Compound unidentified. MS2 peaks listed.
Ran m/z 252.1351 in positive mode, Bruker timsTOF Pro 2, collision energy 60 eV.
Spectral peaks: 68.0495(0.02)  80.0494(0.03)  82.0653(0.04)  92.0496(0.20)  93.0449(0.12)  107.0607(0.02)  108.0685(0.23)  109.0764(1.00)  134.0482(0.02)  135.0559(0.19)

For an [M+H]+ ion, the uncharged species has mass 252.1351 - 1.0073 = 251.1278 Da.
Formula: C12H17N3O3, +3.3 ppm, RDBE 6 (one of 8 candidates at 10 ppm).
Sub-formulas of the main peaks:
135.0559 C7H7N2O+, loss of C5H11NO2
109.0764 C6H9N2+, loss of C6H9NO3
108.0685 C6H8N2+, loss of C6H10NO3
93.0449 C5H5N2+, loss of C7H13NO3
92.0496 C6H6N+, loss of C6H12N2O3
Cleaved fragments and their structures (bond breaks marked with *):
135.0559 *C(=O)Nc1ccnc(C)c1
109.0764 *Nc1ccnc(C)c1
108.0685 *Nc1ccnc(C)c1
93.0449 *Nc1ccnc(*)c1
Structure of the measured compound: 3-[3-(hydroxymethyl)oxolan-3-yl]-1-(2-methylpyridin-4-yl)urea, C12H17N3O3, N(C(=O)Nc1ccnc(C)c1)C1(CO)CCOC1.
